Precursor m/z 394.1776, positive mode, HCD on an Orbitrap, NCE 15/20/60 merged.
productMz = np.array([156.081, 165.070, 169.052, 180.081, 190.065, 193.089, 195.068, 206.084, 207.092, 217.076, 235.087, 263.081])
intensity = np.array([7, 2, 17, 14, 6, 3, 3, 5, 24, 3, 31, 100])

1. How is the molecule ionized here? [M+H]+
2. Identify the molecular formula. C22H23N3O4
3. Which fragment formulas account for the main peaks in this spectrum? 263.081 C16H11N2O2+; 235.087 C15H11N2O+; 207.092 C14H11N2+; 206.084 C14H10N2+
4. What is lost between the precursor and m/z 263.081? C6H13NO2
5. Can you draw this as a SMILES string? CC(C)CC(NC(=O)Cn1nc(-c2cccc3ccccc23)ccc1=O)C(=O)O
